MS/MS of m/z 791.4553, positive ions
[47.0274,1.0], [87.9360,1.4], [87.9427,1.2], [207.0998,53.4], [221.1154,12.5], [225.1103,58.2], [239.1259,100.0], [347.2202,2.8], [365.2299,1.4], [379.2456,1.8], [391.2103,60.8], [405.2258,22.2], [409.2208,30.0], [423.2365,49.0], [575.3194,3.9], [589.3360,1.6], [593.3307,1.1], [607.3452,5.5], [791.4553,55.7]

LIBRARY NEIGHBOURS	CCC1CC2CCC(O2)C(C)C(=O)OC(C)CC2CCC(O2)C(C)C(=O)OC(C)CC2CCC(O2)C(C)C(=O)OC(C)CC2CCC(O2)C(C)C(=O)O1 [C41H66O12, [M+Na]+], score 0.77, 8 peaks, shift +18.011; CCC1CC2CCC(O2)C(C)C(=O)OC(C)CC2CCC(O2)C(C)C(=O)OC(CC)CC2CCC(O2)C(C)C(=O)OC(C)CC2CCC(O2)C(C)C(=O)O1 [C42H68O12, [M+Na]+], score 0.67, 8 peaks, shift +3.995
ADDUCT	[M+Na]+
FORMULA	C41H68O13
PRECURSOR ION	C41H68NaO13+
FRAGMENTS	391.2103 C22H31O6+; 239.1259 C11H20NaO4+; 225.1103 C10H18NaO4+
CLASS	Organic acids and derivatives > Carboxylic acids and derivatives > Tetracarboxylic acids and derivatives
SMILES	C(C)(CC1CCC(C(C)C(=O)O)O1)OC(=O)C(C)C1CCC(CC(C)OC(=O)C(C)C2CCC(CC(C)OC(=O)C(C)C3CCC(CC(O)CC)O3)O2)O1
INSTRUMENT	Orbitrap ID-X
COLLISION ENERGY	stepped or merged NCE 20/45/60
